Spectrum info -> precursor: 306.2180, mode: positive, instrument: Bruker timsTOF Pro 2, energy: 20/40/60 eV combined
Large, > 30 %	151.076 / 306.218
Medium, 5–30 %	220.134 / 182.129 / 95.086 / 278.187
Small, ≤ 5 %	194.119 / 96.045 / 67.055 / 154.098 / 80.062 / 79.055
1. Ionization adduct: [M+H]+
2. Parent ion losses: C2H4 (ethylene) to 278.187
3. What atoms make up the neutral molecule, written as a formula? C17H27N3O2
4. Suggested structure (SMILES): CCc1cc(C(=O)N2CCC(N3CCNCC3)C2)oc1CC
